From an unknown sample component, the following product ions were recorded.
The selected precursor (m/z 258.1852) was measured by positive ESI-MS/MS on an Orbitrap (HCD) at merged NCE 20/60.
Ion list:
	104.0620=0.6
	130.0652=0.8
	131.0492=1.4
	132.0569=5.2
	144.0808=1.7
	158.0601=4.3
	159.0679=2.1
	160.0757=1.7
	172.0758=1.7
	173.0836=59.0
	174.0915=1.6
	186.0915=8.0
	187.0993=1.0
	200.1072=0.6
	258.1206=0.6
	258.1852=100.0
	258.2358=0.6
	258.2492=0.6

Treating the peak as [M+H]+ leaves a neutral of 258.1852 - 1.0073 = 257.1779 Da.
Tolerance 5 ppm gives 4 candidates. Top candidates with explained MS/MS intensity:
C17H23NO -0.2 ppm, 100%
C7H21F2N7O +1.4 ppm, 9%
C14H24FNO2 -4.6 ppm, 0%
C12H23F4N +4.9 ppm, 0%
best_formula=C17H23NO ppm_error=-0.2 rdbe=7
Candidate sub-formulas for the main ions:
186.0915 C12H12NO+, loss of C5H12
173.0836 C11H11NO+, loss of C6H13
158.0601 C10H8NO+, loss of C7H16
Candidate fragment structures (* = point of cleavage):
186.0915 *CCc1cc(=O)c2ccccc2n1C
173.0836 *Cc1cc(=O)c2ccccc2n1C
158.0601 *c1cc(=O)c2ccccc2n1C
Most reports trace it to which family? Rutaceae
Verdict: Schinifoline, formula C17H23NO, SMILES CCCCCCCc1cc(=O)c2ccccc2n1C.
